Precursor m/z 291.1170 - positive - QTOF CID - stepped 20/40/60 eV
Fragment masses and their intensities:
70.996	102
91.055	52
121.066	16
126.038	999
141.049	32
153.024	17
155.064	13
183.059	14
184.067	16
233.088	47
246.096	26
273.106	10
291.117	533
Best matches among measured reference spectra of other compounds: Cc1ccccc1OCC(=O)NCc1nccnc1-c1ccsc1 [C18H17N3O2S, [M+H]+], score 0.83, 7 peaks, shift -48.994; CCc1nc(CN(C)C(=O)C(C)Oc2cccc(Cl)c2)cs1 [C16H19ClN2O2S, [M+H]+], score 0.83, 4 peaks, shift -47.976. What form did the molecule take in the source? [M+H]+. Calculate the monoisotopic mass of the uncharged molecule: 290.1089. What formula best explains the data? C15H18N2O2S. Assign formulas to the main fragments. 141.049 C6H9N2S+, 126.038 C6H8NS+, 91.055 C7H7+. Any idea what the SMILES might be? CCc1nc(CNC(=O)COc2ccc(C)cc2)cs1.
